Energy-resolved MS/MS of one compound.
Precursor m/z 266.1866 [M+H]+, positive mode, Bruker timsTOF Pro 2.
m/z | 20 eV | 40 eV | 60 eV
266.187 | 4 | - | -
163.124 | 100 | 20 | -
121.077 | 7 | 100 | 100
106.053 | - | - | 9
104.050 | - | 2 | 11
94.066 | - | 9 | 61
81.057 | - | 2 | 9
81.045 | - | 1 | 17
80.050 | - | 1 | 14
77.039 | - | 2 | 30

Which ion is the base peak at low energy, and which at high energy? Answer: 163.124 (C10H15N2+) and 121.077 (C7H9N2+), respectively.
1. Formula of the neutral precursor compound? C14H23N3O2
2. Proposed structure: CCOCC(=O)NC1CCCc2cn(C(C)C)nc21
